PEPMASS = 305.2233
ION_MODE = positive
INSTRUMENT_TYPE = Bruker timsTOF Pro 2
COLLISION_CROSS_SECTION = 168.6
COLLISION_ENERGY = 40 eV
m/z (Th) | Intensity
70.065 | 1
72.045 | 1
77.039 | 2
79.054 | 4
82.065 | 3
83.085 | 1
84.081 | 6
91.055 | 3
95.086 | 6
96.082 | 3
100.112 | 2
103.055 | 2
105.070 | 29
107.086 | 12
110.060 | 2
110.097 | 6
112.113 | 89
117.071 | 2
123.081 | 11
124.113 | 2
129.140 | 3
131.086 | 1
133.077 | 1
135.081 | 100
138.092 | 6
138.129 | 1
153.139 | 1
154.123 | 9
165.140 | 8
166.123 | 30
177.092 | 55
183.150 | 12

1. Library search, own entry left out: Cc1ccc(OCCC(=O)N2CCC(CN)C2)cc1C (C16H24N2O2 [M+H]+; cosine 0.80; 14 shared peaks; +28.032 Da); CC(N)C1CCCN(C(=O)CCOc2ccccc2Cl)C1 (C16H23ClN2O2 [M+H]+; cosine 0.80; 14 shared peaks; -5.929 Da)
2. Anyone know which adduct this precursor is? [M+H]+
3. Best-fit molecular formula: C18H28N2O2
4. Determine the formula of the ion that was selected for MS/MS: C18H29N2O2+
5. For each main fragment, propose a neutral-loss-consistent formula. 177.092 C11H13O2+; 166.123 C10H16NO+; 135.081 C9H11O+; 112.113 C7H14N+; 105.070 C8H9+
6. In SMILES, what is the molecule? Cc1ccc(OCCC(=O)N2CCCC(C(C)N)C2)cc1C
